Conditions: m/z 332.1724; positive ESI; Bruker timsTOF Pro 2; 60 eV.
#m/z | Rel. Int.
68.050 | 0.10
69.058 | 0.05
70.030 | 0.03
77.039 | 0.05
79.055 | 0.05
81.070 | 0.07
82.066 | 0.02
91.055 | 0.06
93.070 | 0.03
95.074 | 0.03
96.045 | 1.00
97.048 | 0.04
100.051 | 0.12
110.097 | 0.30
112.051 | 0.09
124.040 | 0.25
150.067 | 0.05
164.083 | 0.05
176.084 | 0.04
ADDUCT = [M+H]+
NEUTRAL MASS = 331.1644
PRECURSOR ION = C16H22N5O3+
FRAGMENTS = 124.040 C6H6NO2+; 110.097 C7H12N+; 96.045 C5H6NO+
FORMULA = C16H21N5O3
RDBE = 9
SMILES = C(Cc1ccon1)C(=O)N1CCC(C2CC2)C1c1n[nH]c(=O)n1C
